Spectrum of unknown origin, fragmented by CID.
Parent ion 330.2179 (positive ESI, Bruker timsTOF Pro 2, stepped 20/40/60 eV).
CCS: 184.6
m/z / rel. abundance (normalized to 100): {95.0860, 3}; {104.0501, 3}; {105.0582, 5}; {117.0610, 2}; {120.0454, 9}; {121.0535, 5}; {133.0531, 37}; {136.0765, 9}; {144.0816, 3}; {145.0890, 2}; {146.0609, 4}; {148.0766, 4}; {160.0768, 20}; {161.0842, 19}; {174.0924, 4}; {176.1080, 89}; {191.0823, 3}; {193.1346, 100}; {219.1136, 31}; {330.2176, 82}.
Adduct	[M+H]+
Formula	C19H27N3O2
Smiles	COc1ccccc1N1CCC(NC(=O)NCC2CC=CCC2)C1
